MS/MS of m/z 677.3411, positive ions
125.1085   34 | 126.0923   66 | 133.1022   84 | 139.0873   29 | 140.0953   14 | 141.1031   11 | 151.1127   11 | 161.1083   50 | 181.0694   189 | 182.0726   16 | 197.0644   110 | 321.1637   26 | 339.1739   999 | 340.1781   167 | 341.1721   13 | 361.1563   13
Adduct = [2M+H]+
Formula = C17H26N2O3S
Fragments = 339.1739 C17H27N2O3S+; 197.0644 C10H13O2S+; 181.0694 C10H13OS+; 133.1022 C10H13+; 126.0923 C7H12NO+
Smiles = CN1CCC(CNS(=O)(=O)c2ccc(C(C)(C)C)cc2)CC1=O
Name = 4-tert-butyl-N-[(1-methyl-2-oxopiperidin-4-yl)methyl]benzene-1-sulfonamide
Instrument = Bruker timsTOF Pro 2
Collision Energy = 60 eV
Ccs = 269.9
